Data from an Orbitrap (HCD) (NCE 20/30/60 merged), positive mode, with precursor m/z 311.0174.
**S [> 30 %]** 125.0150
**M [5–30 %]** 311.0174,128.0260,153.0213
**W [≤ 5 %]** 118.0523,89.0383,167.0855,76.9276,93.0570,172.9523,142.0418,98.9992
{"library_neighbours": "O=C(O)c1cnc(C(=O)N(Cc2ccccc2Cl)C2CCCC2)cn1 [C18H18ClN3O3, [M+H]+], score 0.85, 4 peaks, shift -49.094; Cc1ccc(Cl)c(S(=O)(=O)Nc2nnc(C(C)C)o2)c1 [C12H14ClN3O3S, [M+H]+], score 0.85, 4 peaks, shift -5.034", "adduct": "[M+H]+", "neutral_mass": "310.0098", "candidate_formulas": "C14H12Cl2N2S (+1.0 ppm), C7H5F3N6O3S (+1.7 ppm), C9H11O10P (+3.7 ppm), C8H13ClF2O6S (+3.8 ppm), C6H10ClF3N4O3S (-4.2 ppm); 46 CHNOPSFCl formulas within 5 ppm", "formula": "C14H12Cl2N2S", "fragments": "128.0260 C6H7ClN+; 125.0150 C7H6Cl+; 89.0383 C7H5+", "rdbe": "9", "groups": "aniline nitrogen; benzene ring; aryl chloride", "smiles": "C(NC(=S)Nc1ccc(Cl)cc1)c1cccc(Cl)c1"}
